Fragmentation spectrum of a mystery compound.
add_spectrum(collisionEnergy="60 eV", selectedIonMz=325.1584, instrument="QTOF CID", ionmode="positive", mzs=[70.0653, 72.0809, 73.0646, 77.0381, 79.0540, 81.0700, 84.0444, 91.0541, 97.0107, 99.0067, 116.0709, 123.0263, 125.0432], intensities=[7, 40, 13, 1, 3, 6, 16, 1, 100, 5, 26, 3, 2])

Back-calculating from [M+H]+, 325.1584 - 1.0073 yields a neutral mass of 324.1511 Da.
Formula: C16H24N2O3S, +1.1 ppm, RDBE 6 (one of 39 candidates at 10 ppm).
Product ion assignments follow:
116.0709 C5H10NO2+, loss of C11H15NOS
97.0107 C5H5S+, loss of C11H20N2O3
84.0444 C4H6NO+, loss of C12H19NO2S
81.0700 C6H9+, loss of C10H16N2O3S
73.0646 C4H9O+, loss of C12H16N2O2S
72.0809 C4H10N+, loss of C12H15NO3S
70.0653 C4H8N+, loss of C12H17NO3S
It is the C16H24N2O3S compound drawn as COC(=O)NC(C)(C)C(=O)NCC1(c2cccs2)CCCC1.
